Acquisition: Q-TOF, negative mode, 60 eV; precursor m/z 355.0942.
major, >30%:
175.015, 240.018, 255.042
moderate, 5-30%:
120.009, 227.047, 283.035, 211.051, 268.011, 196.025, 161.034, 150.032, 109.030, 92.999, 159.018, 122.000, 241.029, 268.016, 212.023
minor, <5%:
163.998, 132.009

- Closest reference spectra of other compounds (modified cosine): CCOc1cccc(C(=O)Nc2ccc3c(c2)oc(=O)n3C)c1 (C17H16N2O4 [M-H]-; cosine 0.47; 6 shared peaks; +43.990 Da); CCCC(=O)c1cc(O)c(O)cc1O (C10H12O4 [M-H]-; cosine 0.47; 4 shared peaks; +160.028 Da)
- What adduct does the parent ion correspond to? [M-H]-
- What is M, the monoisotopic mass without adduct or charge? 356.1008
- Formula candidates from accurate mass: C15H17FN2O7 (-1.4 ppm), C18H16N2O6 (+1.8 ppm), C27H13F (+3.8 ppm), C12H17N6O5P (+4.7 ppm), C10H21ClN6O4S (-5.3 ppm); 113 CHNOPSFCl formulas within 10 ppm
- Molecular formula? C18H16N2O6
- Resolved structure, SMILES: O(C)c1cc(C(=O)Nc2ccc3c(c2)oc(=O)n3C)cc2c1OCCO2
